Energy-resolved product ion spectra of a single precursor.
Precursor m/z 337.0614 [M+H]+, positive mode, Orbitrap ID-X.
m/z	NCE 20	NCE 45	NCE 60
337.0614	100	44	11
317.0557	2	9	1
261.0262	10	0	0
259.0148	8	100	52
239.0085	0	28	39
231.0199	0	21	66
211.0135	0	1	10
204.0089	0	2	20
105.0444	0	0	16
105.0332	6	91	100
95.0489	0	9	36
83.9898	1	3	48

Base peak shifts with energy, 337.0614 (C16H12F3N2OS+) first, then 105.0332 (C7H5O+) at the top of the ramp.
{"fragments": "259.0148 C10H6F3N2OS+, 239.0085 C10H5F2N2OS+, 231.0199 C9H6F3N2S+, 211.0135 C9H5F2N2S+, 105.0332 C7H5O+", "formula": "C16H11F3N2OS", "smiles": "Cc1cc(C(F)(F)F)nc2sc(C(=O)c3ccccc3)c(N)c12"}
